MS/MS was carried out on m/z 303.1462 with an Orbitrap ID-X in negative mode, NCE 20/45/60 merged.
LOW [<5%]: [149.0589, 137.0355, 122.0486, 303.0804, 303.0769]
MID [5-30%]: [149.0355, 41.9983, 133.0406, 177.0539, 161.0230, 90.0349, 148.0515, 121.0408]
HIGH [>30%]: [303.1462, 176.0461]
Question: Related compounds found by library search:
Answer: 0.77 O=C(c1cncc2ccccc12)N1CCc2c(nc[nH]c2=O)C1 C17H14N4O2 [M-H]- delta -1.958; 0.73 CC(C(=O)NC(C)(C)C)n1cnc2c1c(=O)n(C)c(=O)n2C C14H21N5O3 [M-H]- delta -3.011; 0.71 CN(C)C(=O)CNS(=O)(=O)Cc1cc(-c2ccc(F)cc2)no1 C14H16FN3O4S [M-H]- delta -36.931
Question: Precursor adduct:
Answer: [M-H]-
Question: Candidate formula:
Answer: C15H20N4O3
Question: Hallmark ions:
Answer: 41.9983 = cyanate
Question: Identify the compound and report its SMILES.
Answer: CC1CCN(C(=O)C(=O)N2CCc3c(nc[nH]c3=O)C2)CC1
